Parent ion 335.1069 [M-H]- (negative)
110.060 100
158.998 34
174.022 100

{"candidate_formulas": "C16H20N2O4S (-0.6 ppm), C14H14F2N6O2 (-1.3 ppm), C13H18F2N2O6 (+2.6 ppm); 42 CHNOPSFCl formulas within 5 ppm", "formula": "C16H20N2O4S", "smiles": "CN(C)S(=O)(=O)c1ccc(C(=O)NCCCc2ccccc2)o1", "instrument": "Orbitrap ID-X", "collision_energy": "NCE 20%"}
